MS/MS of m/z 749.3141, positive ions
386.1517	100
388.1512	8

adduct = [2M+Na]+
neutral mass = 363.1617
formula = C18H25N3O3S
rdbe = 8
instrument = Bruker timsTOF Pro 2
collision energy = stepped 20/40/60 eV
ccs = 278.4
